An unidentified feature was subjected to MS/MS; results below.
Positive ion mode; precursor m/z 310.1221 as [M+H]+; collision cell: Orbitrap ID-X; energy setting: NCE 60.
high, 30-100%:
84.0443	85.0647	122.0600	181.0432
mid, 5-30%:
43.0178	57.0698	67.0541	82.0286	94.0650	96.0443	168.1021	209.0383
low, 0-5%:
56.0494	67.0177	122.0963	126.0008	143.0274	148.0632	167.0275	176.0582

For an [M+H]+ ion, the uncharged species has mass 310.1221 - 1.0073 = 309.1148 Da.
Within 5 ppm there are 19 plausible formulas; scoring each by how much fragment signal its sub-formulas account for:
C14H19N3O3S +0.4 ppm, 100%
C8H20N7O2PS +3.7 ppm, 100%
C9H14F3N7O2 -4.2 ppm, 82%
Tie-break: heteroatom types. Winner C14H19N3O3S (+0.4 ppm, RDBE 7); runner-up C8H20N7O2PS needs more element kinds.
Interpretation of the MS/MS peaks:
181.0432 C8H9N2OS+, loss of C6H11NO2
122.0600 C7H8NO+, loss of C7H12N2O2S
85.0647 C5H9O+, loss of C9H11N3O2S
84.0443 C4H6NO+, loss of C10H14N2O2S
67.0541 C5H7+, loss of C9H13N3O3S
Fragments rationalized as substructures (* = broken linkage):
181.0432 *CC1CSc2ncc(C)c(=O)n21
85.0647 *CC1CCCO1
All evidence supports C14H19N3O3S with the connectivity Cc1cnc2n(c1=O)C(CC(=O)NCC1CCCO1)CS2.
